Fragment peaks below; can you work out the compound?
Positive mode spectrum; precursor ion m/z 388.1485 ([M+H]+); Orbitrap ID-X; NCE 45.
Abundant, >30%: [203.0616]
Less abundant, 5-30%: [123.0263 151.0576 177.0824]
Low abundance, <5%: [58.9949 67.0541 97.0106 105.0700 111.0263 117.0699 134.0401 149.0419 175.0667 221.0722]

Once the [M+H]+ adduct is accounted for, M = 388.1485 - 1.0073 = 387.1412 Da.
Of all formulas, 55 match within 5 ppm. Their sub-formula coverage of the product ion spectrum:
C15H23ClFN7S +1.0 ppm, 100%
C20H22FN3O2S -1.2 ppm, 100%
C21H26NO2PS -2.5 ppm, 100%
Fragment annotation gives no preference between C20H22FN3O2S and C15H23ClFN7S; C20H22FN3O2S is the formula (-1.2 ppm, RDBE 11).
Key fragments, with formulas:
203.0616 C11H8FN2O+, loss of C9H15NOS
177.0824 C10H10FN2+, loss of C10H13NO2S
151.0576 C9H11S+, loss of C11H12FN3O2
123.0263 C7H7S+, loss of C13H16FN3O2
97.0106 C5H5S+, loss of C15H18FN3O2
Conclusion: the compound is Cn1nc(-c2ccc(F)cc2)cc1C(=O)NCCC(CCO)c1cccs1, formula C20H22FN3O2S.
